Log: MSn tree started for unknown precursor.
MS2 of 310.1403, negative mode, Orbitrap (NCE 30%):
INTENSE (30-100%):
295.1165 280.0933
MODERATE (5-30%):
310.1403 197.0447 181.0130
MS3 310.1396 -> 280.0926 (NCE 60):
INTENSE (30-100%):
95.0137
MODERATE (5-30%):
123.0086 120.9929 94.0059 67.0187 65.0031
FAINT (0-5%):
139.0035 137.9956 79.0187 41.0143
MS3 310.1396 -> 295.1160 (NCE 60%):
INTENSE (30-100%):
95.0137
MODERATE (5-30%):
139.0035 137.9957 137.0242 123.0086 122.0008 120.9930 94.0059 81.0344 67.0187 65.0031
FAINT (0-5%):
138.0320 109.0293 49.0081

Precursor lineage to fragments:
C14H20N3O5- -(C2H6)-> C12H14N3O5-
C14H20N3O5- -(CH3)-> C13H17N3O5-
adduct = [M-H]-
formula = C14H21N3O5
class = Benzene and substituted derivatives / Benzoic acids and derivatives
name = Leonurine
smiles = COc1cc(C(=O)OCCCCN=C(N)N)cc(OC)c1O
